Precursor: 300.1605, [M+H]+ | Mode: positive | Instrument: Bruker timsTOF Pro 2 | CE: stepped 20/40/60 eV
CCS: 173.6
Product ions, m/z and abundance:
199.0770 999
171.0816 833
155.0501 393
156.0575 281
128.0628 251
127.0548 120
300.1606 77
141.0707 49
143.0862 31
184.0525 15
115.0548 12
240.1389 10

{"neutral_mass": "299.1521", "precursor_ion": "C18H22NO3+", "fragments": "199.0770 C13H11O2+, 171.0816 C12H11O+, 156.0575 C11H8O+, 155.0501 C11H7O+, 143.0862 C11H11+, 141.0707 C11H9+, 128.0628 C10H8+, 127.0548 C10H7+", "formula": "C18H21NO3", "rdbe": "9", "groups": "ester; methoxy; secondary amine; benzene ring", "smiles": "COC(=O)C(NC1CCCOC1)c1ccc2ccccc2c1", "name": "methyl 2-(naphthalen-2-yl)-2-[(oxan-3-yl)amino]acetate"}
